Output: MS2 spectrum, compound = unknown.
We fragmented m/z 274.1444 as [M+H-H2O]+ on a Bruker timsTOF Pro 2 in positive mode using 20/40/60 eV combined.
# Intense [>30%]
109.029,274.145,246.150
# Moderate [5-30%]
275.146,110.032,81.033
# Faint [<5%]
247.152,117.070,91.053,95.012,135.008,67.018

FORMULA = C16H21NO4
SMILES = O=C(O)Cc1occc1C(=O)N1CCC2(CCCCC2)C1
